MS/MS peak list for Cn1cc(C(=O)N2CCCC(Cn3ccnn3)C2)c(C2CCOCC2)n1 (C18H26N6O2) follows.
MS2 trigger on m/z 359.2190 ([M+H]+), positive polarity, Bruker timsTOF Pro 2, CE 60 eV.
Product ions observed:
{"mz_array": [147.092, 123.056, 106.066, 149.071, 121.076, 132.069, 95.061, 79.054, 94.066, 77.039, 137.108, 80.050, 131.061, 165.103, 109.077, 108.045, 120.082, 146.084, 135.091, 119.061], "intensity_array": [100, 97, 90, 80, 73, 73, 59, 51, 42, 40, 34, 32, 22, 21, 21, 17, 17, 13, 11, 11], "ann": ["C9H11N2+", "C6H7N2O+", "C7H8N+", "C8H9N2O+", "C7H9N2+", "C8H8N2+", "C5H7N2+", "C6H7+", "C6H8N+", "C6H5+", "C8H13N2+", "C5H6N+", "C8H7N2+", "C9H13N2O+", "C6H9N2+", "C6H6NO+", "C8H10N+", "C9H10N2+", "C8H11N2+", "C7H7N2+"]}
Ion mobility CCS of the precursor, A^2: 179.4
